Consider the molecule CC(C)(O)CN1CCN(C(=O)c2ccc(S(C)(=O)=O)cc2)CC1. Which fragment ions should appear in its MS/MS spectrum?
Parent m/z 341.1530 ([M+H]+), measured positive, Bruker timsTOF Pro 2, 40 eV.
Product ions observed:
323.142: 13; 280.101: 22; 252.069: 51; 226.053: 5; 185.009: 6; 183.011: 100; 173.084: 12; 121.029: 41
Ion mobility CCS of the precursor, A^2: 192.4
